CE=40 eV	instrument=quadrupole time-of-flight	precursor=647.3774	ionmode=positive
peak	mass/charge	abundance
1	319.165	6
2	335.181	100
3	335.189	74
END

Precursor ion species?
[2M+Na]+
Assigned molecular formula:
C18H24N4O
